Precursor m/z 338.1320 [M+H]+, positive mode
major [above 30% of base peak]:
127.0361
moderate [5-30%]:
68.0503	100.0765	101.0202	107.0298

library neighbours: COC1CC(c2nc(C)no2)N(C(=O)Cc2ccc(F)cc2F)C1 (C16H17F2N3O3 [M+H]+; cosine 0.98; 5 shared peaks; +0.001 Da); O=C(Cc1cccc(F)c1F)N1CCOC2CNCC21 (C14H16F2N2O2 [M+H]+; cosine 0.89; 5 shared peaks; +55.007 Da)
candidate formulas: C19H19N3OS (-0.5 ppm), C11H21ClFN7S (-1.3 ppm), C16H17F2N3O3 (+2.7 ppm), C10H20ClN7O4 (-5.4 ppm), C22H15N3O (+9.5 ppm); 59 CHNOPSFCl formulas within 10 ppm
formula: C16H17F2N3O3
smiles: COC1CC(c2nc(C)no2)N(C(=O)Cc2cc(F)ccc2F)C1
name: 2-(2,5-difluorophenyl)-1-[(2R,4R)-4-methoxy-2-(3-methyl-1,2,4-oxadiazol-5-yl)pyrrolidin-1-yl]ethan-1-one
instrument: Bruker timsTOF Pro 2
collision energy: 60 eV
ccs: 171.8
